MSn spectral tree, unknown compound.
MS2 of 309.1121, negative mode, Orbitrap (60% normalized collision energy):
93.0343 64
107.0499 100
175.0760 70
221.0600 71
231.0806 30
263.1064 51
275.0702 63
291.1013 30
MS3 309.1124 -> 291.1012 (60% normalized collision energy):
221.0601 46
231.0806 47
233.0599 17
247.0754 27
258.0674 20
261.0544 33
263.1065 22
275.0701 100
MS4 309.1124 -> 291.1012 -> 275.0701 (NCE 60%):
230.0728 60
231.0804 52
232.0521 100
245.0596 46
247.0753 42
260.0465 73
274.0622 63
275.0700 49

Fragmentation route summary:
C19H17O4- -(H2O)-> C19H15O3- -(CH4)-> C18H11O3-
Adduct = [M-H]-
Formula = C19H18O4
Class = Phenanthrenes and derivatives / Phenanthrols
Smiles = CC1Cc2ccc3c(c2C(O)C1)C(=O)c1cccc(O)c1C3O
